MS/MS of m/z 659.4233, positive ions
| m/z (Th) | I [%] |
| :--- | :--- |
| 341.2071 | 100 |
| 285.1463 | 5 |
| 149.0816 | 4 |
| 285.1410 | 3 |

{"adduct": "[2M+Na]+", "formula": "C16H26N6O", "precursor_ion": "C32H52N12NaO2+", "smiles": "CCn1cnnc1CNC(=O)c1cc(C(C)C)n(C(C)(C)C)n1", "name": "1-tert-butyl-N-[(4-ethyl-4H-1,2,4-triazol-3-yl)methyl]-5-(propan-2-yl)-1H-pyrazole-3-carboxamide", "instrument": "Bruker timsTOF Pro 2", "collision_energy": "stepped 20/40/60 eV", "ccs": "276.2"}
